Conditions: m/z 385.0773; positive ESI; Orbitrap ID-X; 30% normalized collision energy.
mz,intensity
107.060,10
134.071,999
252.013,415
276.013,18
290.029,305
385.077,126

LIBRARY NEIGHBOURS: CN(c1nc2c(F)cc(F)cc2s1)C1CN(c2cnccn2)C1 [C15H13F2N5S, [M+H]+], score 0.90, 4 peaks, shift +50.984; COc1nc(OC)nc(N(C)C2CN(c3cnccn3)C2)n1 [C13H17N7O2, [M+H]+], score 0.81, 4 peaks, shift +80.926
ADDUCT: [M+H]+
NEUTRAL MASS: 384.0698
FORMULA: C17H17BrN6
FRAGMENTS: 290.029 C13H13BrN3+; 252.013 C10H11BrN3+; 134.071 C7H8N3+
GROUPS: pyridine; aryl bromide
NAME: 6-bromo-5,7-dimethyl-N-[1-(pyrazin-2-yl)azetidin-3-yl]-1,8-naphthyridin-2-amine
SMILES: Cc1nc2nc(NC3CN(c4cnccn4)C3)ccc2c(C)c1Br
